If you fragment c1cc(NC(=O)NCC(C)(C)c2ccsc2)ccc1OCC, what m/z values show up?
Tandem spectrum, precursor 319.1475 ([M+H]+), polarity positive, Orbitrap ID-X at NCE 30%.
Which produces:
Product m/z  Int.  assignment
139.057  100  C8H11S+
97.010  16
138.091  13  C8H12NO+
181.097  12  C9H13N2O2+
156.084  11  C8H14NS+
180.984  3
319.148  2  C17H23N2O2S+
162.974  2
